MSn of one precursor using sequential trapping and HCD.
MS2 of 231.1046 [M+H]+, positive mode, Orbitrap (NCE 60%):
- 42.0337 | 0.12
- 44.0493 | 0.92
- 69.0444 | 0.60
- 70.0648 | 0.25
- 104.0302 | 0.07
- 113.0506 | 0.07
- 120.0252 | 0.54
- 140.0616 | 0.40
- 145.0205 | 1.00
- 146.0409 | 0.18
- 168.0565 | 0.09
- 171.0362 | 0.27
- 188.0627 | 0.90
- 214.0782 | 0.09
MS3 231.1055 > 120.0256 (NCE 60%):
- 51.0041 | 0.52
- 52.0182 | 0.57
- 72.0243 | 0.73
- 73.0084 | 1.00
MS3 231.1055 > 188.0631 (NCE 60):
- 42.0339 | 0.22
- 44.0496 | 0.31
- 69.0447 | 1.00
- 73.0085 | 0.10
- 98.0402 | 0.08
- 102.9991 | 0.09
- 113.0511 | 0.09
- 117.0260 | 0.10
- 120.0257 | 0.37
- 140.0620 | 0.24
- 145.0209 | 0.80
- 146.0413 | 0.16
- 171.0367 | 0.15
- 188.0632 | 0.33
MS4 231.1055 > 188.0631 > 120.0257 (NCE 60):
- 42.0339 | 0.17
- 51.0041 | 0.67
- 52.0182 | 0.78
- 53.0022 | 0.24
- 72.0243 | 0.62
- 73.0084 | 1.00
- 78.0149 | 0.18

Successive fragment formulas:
C9H13F2N4O+ -(C2H5N)-> C7H8F2N3O+
Formula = C9H12F2N4O
Smiles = O=c1cc(C(F)F)[nH]c(N2CCNCC2)n1
